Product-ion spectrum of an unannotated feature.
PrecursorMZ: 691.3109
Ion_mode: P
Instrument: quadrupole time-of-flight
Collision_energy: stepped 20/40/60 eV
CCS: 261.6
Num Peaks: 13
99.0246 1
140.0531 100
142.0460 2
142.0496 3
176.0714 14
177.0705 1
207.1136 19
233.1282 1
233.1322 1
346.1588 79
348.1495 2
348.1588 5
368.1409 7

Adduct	[2M+H]+
Formula	C18H23N3O2S
Rdbe	9
Groups	amide; benzene ring; thiazole
Smiles	CCC(=O)Nc1cccc(C(=O)N(C)C(C)c2sc(C)nc2C)c1
